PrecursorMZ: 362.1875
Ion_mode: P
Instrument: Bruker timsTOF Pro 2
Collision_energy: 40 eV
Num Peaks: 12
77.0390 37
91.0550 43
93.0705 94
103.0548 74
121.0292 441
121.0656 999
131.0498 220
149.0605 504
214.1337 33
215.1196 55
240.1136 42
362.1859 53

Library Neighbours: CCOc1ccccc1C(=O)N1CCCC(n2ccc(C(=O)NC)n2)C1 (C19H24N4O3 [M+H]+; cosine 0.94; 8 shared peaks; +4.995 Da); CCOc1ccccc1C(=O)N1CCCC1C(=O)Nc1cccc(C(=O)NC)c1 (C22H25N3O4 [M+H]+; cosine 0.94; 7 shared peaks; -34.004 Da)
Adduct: [M+H]+
Candidate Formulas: C14H27F4N3OS (-2.4 ppm), C13H30Cl2FN5O (-2.5 ppm), C22H23N3O2 (+3.3 ppm), C9H28ClN9O2S (+7.5 ppm), C15H28FN5S2 (+8.9 ppm); 56 CHNOPSFCl formulas within 10 ppm
Formula: C22H23N3O2
Fragments: 149.0605 C9H9O2+, 131.0498 C9H7O+, 121.0656 C8H9O+, 121.0292 C7H5O2+, 93.0705 C7H9+
Diagnostic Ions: 77.0390 = phenyl
Smiles: CCOc1ccccc1C(=O)Nc1c(C)c(C2CC2)nn1-c1ccccc1
